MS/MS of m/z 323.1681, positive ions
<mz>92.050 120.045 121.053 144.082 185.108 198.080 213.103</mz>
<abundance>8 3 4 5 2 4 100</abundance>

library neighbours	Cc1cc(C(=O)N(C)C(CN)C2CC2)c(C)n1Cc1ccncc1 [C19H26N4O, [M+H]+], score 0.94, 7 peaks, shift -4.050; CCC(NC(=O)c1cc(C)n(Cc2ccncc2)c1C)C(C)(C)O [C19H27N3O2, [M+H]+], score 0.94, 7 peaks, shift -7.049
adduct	[M+H]+
candidate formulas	C16H20F2N4O (+0.9 ppm), C15H24F2O5 (+5.1 ppm), C16H23FN4S (-6.0 ppm), C15H28Cl2N2O (+9.2 ppm), C8H21F3N6O4 (+9.9 ppm); 32 CHNOPSFCl formulas within 10 ppm
formula	C16H20F2N4O
fragments	213.103 C13H13N2O+, 198.080 C12H10N2O+, 92.050 C6H6N+
smiles	Cc1cc(C(=O)NCC(F)(F)CN)c(C)n1Cc1ccncc1
instrument	Bruker timsTOF Pro 2
collision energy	40 eV
ccs	182.3
